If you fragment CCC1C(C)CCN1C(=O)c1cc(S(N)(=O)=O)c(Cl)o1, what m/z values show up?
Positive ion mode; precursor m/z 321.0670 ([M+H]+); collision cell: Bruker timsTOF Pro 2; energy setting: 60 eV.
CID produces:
**Dominant (> 30 %)** 87.996, 92.998, 106.936, 118.936, 207.947
**Intermediate (5–30 %)** 70.969, 79.981, 80.014, 90.941, 91.990, 98.964, 128.965, 190.921
**Minor (≤ 5 %)** 72.985, 126.958, 171.970
Ion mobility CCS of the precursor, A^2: 174.1
